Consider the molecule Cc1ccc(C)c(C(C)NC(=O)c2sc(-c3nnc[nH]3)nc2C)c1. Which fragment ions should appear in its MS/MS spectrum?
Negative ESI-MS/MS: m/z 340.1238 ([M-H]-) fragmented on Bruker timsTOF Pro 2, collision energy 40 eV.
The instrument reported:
BIG PEAKS (30-100%): 93.020, 165.024 [C6H5N4S-], 340.123 [C17H18N5OS-]
MID-SIZE PEAKS (5-30%): 164.016, 190.019 [C7H4N5S-], 192.011 [C7H4N4OS-], 208.029 [C7H6N5OS-]
